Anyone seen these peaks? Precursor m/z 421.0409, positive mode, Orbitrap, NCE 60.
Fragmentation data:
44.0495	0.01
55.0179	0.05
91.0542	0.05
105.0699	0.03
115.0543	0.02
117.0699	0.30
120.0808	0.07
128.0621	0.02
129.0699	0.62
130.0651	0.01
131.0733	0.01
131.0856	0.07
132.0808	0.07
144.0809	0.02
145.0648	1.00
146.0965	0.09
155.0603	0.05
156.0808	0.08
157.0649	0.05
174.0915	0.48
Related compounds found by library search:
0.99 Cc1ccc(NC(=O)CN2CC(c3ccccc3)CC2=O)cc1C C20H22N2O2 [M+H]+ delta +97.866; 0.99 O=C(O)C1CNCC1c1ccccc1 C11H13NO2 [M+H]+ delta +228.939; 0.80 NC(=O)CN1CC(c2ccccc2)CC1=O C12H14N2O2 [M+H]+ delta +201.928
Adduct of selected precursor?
[M+H]+
What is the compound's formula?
C18H17IN2O2
Ion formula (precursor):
C18H18IN2O2+
Formula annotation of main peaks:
174.0915 C11H12NO+, 146.0965 C10H12N+, 145.0648 C10H9O+, 129.0699 C10H9+, 117.0699 C9H9+
SMILES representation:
O=C(CN1CC(c2ccccc2)CC1=O)Nc1ccccc1I
